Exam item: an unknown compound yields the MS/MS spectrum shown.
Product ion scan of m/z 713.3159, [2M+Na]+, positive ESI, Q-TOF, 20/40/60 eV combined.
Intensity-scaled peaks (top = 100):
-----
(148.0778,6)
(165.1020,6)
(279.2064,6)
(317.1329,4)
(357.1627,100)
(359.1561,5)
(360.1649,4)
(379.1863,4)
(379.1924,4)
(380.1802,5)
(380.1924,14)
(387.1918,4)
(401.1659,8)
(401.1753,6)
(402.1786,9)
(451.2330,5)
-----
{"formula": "C17H23N5OS", "groups": "amide; pyridine; thiazole", "smiles": "CCc1ncc(C(=O)N2CCCC(Nc3ccc(N)nc3)CC2)s1"}
